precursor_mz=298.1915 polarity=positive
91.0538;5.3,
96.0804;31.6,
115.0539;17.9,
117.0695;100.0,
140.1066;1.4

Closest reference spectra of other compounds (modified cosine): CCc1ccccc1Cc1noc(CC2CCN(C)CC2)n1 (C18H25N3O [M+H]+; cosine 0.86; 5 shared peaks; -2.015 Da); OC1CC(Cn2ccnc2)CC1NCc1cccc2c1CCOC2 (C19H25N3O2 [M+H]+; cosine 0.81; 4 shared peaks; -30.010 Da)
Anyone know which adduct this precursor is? [M+H]+
Possible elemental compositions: C18H23N3O (+0.4 ppm), C10H25ClFN7 (-0.6 ppm), C15H24FN3O2 (-3.5 ppm); 6 CHNOPSFCl formulas within 5 ppm
Q: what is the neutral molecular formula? C18H23N3O
Groups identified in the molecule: secondary amine, benzene ring, piperidine
Proposed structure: c1ccc2c(c1)CCC2c1noc(CCC2CCCNC2)n1
Which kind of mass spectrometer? Orbitrap ID-X
Collision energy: NCE 60%
